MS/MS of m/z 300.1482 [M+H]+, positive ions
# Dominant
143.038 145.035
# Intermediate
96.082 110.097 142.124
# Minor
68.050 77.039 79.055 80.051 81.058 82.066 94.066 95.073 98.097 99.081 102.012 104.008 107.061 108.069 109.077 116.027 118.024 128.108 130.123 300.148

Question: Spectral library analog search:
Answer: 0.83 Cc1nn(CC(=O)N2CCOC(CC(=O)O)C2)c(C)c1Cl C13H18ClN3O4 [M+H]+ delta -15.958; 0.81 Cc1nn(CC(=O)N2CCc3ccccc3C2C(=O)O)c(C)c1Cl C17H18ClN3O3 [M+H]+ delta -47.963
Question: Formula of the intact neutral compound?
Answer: C14H22ClN3O2
Question: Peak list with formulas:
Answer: 143.038 C6H8ClN2+; 142.124 C8H16NO+; 110.097 C7H12N+; 98.097 C6H12N+; 96.082 C6H10N+
Question: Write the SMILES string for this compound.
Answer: Clc1c(C)nn(CC(=O)N2CCC(COC)CC2)c1C
Question: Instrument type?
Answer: Bruker timsTOF Pro 2
Question: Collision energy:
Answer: 40 eV
Question: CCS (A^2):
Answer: 173.8
